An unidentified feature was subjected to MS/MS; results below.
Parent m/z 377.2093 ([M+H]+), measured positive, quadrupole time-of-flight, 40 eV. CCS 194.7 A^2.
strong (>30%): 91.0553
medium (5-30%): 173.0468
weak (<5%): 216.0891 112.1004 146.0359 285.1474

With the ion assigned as [M+H]+, the free molecule has mass 377.2093 - 1.0073 = 376.2020.
Mass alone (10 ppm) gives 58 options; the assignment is C21H24N6O, error +2.3 ppm, RDBE 13.
So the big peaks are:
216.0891 C10H10N5O+, loss of C11H15N
173.0468 C8H5N4O+, loss of C13H20N2
91.0553 C7H7+, loss of C14H18N6O; benzyl/tropylium
Product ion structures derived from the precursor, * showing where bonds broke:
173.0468 *C(=O)c1ccc(-n2cncn2)nc1
91.0553 *Cc1ccccc1
Answer: 4-benzyl-5-methyl-1-[6-(1H-1,2,4-triazol-1-yl)pyridine-3-carbonyl]-1,4-diazepane; C21H24N6O; c1ccc(CN2CCN(C(=O)c3ccc(-n4cncn4)nc3)CCC2C)cc1
